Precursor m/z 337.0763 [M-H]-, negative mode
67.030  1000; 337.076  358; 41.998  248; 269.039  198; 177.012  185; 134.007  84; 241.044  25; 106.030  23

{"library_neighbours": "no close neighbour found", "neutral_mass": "338.0837", "candidate_formulas": "C17H14N4O2S (-0.5 ppm), C10H11FN10OS (+4.1 ppm), C14H21ClFO4P (-4.2 ppm); 48 CHNOPSFCl formulas within 5 ppm", "formula": "C17H14N4O2S", "precursor_ion": "C17H13N4O2S-", "fragments": "269.039 C14H9N2O2S-; 177.012 C8H5N2OS-; 134.007 C7H4NS-; 67.030 C3H3N2-; 41.998 CNO-", "diagnostic_ions": "41.998 = cyanate", "smiles": "O=C(NCC(c1ccco1)n1cccn1)c1ccc2ncsc2c1", "instrument": "Orbitrap ID-X, MSn scans merged into one pseudo-MS2", "collision_energy": "merged NCE 20/30/40/60"}
